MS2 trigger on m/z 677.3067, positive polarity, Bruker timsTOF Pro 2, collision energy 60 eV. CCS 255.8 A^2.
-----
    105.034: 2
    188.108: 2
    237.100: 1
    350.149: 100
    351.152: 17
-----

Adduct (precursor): [2M+Na]+. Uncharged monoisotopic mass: 327.1583. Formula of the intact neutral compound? C18H21N3O3. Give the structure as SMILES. O=C(c1ccccc1)N1CCCCC1c1nnc(C2CCCO2)o1. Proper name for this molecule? 1-benzoyl-2-{5-[(2R)-oxolan-2-yl]-1,3,4-oxadiazol-2-yl}piperidine.
